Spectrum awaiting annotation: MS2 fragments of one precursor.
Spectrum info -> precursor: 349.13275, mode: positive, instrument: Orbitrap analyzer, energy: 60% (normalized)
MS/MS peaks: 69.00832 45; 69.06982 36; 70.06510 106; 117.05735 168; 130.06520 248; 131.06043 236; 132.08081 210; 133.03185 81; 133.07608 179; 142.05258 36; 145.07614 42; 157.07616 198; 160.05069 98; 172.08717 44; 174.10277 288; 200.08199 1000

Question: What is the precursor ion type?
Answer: [M+H]+
Question: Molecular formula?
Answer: C16H20N4O3S
Question: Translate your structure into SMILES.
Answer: Cc1cc(NC(=O)NC2(C)CCS(=O)(=O)C2)nn1-c1ccccc1
